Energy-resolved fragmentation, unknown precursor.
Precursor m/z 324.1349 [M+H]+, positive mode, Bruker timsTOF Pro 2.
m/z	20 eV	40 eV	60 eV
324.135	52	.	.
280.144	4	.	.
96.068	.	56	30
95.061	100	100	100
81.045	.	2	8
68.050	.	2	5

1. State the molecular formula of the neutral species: C18H17N3O3
2. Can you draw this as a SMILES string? Cn1cncc1COC(=O)c1nc(-c2ccccc2)oc1C1CC1
